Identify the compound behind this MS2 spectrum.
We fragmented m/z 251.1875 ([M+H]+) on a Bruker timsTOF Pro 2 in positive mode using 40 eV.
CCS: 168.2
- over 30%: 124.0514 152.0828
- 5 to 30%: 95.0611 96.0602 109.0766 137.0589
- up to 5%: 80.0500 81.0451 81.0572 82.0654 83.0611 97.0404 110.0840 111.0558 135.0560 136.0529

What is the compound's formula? C13H22N4O. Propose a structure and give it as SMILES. c1(CC)nn(C)cc1NC(=O)NC(CC)CC=C.
